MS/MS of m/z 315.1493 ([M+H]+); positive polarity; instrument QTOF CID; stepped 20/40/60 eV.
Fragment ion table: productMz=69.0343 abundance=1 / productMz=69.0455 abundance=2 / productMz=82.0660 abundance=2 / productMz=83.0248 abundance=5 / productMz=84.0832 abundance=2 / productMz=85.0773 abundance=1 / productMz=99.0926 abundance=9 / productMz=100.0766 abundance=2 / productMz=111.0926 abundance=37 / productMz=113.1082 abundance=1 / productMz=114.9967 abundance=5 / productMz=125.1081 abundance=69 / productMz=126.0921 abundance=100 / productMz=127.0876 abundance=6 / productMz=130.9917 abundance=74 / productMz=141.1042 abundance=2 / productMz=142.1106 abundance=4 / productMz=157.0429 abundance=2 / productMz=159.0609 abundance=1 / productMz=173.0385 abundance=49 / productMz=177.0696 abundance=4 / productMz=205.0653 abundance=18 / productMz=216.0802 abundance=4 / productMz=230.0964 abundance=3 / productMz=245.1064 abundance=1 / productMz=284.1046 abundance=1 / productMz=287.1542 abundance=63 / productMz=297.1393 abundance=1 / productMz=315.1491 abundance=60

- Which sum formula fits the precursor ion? C13H23N4O3S+
- Which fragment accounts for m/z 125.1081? C7H13N2+
- Formula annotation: C13H22N4O3S
- What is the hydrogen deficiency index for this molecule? 5
- Which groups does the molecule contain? lactam, sulfonamide, piperazine, pyrazole
- Suggested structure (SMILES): CC(C)n1cc(S(=O)(=O)N2CCN(C)C(=O)C2(C)C)cn1
